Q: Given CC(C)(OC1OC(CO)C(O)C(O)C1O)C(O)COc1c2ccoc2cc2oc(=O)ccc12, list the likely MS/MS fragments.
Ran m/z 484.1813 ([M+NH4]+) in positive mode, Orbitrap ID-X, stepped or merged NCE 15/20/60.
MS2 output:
59.0489:3[C3H7O+] 85.0280:4[C4H5O2+] 147.0439:4 159.0440:3[C10H7O2+] 201.0183:5[C11H5O4+] 202.0262:9[C11H6O4+] 203.0340:55[C11H7O4+] 287.0918:5[C16H15O5+] 305.1020:100[C16H17O6+]
